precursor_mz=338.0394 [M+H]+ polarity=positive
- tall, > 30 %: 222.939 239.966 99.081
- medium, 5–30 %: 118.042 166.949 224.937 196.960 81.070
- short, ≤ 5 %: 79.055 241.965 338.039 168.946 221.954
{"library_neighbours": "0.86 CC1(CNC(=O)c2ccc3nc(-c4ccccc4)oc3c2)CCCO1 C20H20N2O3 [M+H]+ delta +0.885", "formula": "C15H16BrNO3", "fragments": "239.966 C9H7BrNO2+, 222.939 C9H4BrO2+, 99.081 C6H11O+", "groups": "amide, benzene ring, furan, aryl bromide", "smiles": "CC1OCCC1(C)NC(=O)c1cc2cc(Br)ccc2o1", "name": "5-bromo-N-(2,3-dimethyloxolan-3-yl)-1-benzofuran-2-carboxamide", "instrument": "Bruker timsTOF Pro 2", "collision_energy": "40 eV", "ccs": "171.7"}
